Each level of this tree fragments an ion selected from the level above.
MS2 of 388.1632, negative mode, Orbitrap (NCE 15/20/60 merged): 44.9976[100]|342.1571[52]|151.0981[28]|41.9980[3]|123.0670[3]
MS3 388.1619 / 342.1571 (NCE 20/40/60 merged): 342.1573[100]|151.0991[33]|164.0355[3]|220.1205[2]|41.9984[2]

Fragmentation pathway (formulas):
C18H22N5O5-, minus CH2O2 gives C17H20N5O3-
Adduct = [M+HCOO]-
Formula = C17H21N5O3
Smiles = c1cc2c(cc1C(=O)NCCNc1cc(NCC)nc(C)n1)OCO2
